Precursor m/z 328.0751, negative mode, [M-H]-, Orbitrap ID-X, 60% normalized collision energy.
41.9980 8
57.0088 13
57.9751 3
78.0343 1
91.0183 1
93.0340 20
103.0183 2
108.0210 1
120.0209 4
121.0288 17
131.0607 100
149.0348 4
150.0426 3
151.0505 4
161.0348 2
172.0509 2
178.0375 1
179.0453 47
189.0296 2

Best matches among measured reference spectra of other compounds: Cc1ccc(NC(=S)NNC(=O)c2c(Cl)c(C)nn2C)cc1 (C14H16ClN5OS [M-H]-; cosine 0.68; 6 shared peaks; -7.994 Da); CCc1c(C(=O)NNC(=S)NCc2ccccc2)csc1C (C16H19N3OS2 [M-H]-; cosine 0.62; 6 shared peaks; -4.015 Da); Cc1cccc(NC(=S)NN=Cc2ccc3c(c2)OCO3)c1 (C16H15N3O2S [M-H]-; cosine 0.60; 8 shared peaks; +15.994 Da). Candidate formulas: C15H17ClFNO4 (-1.9 ppm), C16H15N3O3S (-3.1 ppm), C16H12FN3O4 (+3.6 ppm), C13H17Cl2N5O (+4.1 ppm), C16H12F5NO (-4.6 ppm); 35 CHNOPSFCl formulas within 5 ppm. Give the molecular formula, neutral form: C16H15N3O3S. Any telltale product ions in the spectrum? 41.9980 = cyanate. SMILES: Cc1cccc(NC(=S)NNC(=O)c2ccc3c(c2)OCO3)c1. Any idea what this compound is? 2-(1,3-benzodioxol-5-ylcarbonyl)-N-(3-methylphenyl)hydrazinecarbothioamide.
